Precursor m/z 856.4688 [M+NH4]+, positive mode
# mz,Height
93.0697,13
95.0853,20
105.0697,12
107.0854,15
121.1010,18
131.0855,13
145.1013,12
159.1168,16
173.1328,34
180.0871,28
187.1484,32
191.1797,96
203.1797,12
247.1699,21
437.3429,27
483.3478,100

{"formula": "C43H66O16", "class": "Terpene glycosides", "np_class": "Terpenoids / Triterpenoids / Oleanane triterpenoids", "smiles": "COC(=O)C1(C)CCC2(C(=O)OC3OC(CO)C(O)C(O)C3O)CCC3(C)C(=CCC4C5(C)CCC(OC6OC(C(=O)O)C(O)C(O)C6O)C(C)(C)C5CCC43C)C2C1", "instrument": "Orbitrap ID-X", "collision_energy": "stepped or merged NCE 15/20/60"}
